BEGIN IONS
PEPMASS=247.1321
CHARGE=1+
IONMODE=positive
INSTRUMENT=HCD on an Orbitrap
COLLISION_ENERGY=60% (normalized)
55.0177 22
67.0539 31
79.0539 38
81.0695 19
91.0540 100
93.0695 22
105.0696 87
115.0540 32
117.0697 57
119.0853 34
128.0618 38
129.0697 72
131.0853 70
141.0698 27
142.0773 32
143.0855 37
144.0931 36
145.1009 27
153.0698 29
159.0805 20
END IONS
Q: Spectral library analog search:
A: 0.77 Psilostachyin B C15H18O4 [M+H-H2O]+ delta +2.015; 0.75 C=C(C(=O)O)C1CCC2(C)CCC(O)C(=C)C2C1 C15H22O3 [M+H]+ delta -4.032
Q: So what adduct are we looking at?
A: [M+H-2H2O]+
Q: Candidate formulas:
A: C9H23N4O4P (+0.9 ppm), C9H15FN10 (-2.0 ppm), C16H23FOS (+2.1 ppm), C15H22O5 (-2.7 ppm); 8 CHNOPSFCl formulas within 5 ppm
Q: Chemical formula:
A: C15H22O5
Q: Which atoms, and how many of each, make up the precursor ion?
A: C15H19O3+
Q: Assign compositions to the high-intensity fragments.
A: 129.0697 C10H9+; 105.0696 C8H9+; 91.0540 C7H7+
Q: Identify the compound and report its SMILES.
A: C=C1C(=O)OC2C1CCC(C)C(CCC(=O)O)C2(C)O
